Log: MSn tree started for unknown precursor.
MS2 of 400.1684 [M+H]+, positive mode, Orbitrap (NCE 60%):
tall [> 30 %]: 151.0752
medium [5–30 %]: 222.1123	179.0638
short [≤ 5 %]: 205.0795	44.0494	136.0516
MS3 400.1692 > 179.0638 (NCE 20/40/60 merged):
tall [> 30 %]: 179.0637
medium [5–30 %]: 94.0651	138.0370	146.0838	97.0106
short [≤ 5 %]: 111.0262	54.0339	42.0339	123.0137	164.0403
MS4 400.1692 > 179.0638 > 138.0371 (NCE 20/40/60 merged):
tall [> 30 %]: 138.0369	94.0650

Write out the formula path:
C21H26N3O3S+ -(C12H15NO3)-> C9H11N2S+ -(C2H3N)-> C7H8NS+
{"formula": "C21H25N3O3S", "smiles": "COc1cc(CC(=O)NCCn2nc(C)c(-c3ccsc3)c2C)ccc1OC"}
